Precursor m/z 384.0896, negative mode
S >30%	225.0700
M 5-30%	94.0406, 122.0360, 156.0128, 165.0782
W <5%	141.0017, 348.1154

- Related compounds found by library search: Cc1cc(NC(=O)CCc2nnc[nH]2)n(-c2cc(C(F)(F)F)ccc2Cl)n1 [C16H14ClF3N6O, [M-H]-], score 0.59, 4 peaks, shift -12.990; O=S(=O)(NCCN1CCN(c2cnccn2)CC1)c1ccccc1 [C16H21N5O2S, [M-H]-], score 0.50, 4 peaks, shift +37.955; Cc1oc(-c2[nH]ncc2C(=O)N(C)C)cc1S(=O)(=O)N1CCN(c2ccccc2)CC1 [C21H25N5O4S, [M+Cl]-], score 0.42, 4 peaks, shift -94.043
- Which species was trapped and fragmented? [M+Cl]-
- Neutral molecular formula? C15H19N5O3S
- Molecular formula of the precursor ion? C15H19ClN5O3S-
- Key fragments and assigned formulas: 348.1154 C15H18N5O3S-; 225.0700 C10H13N2O2S-; 165.0782 C7H9N4O-; 156.0128 C6H6NO2S-; 141.0017 C6H5O2S-; 122.0360 C5H4N3O-; 94.0406 C4H4N3-
- Suggested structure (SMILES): O=C(CCc1nnc[nH]1)N1CCN(S(=O)(=O)c2ccccc2)CC1
- What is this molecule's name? 1-[4-(benzenesulfonyl)piperazin-1-yl]-3-(4H-1,2,4-triazol-3-yl)propan-1-one
- Which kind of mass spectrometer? Bruker timsTOF Pro 2
- CE: 40 eV
- CCS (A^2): 252.7
